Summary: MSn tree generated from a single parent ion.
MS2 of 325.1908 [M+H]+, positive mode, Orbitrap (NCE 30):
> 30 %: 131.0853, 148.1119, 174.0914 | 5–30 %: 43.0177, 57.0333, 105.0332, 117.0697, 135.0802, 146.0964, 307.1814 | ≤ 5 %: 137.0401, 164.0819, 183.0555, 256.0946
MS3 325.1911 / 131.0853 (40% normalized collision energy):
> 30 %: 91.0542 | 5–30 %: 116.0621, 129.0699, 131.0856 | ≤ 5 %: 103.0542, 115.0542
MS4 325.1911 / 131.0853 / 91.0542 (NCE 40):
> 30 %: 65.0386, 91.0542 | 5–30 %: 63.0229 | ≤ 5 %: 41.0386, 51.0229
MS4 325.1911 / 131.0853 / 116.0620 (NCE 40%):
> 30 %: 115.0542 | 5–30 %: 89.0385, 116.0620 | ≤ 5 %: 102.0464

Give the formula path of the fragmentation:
C20H25N2O2+, minus C10H14N2O2 gives C10H11+, minus C3H4 gives C7H7+
C20H25N2O2+, minus C10H14N2O2 gives C10H11+, minus CH3 gives C9H8+
Formula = C20H24N2O2
Smiles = CC(O)c1ccc(CNC(=O)N2CCC(c3ccccc3)C2)cc1
